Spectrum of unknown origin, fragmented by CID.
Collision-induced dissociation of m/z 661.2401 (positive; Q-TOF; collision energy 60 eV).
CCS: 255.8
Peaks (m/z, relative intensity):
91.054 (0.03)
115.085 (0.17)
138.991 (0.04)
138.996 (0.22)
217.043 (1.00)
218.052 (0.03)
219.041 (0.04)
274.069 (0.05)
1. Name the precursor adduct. [2M+H]+
2. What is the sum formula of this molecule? C16H18N4O2S
3. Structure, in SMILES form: O=C(CNC(=O)Nc1nc(Cc2ccccc2)cs1)NC1CC1
